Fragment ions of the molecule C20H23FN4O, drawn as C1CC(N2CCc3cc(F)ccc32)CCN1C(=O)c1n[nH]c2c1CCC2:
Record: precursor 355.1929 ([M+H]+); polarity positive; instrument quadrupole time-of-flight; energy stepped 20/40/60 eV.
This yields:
Mass | 77.0394 | 84.0815 | 135.0559 | 164.0825 | 218.1294 | 272.1200 | 355.1937
Height | 2.6 | 3.7 | 100.0 | 5.4 | 23.4 | 4.7 | 22.1
ion | - | C5H10N+ | C7H7N2O+ | C8H10N3O+ | C12H16N3O+ | - | C20H24FN4O+
CCS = 184.4
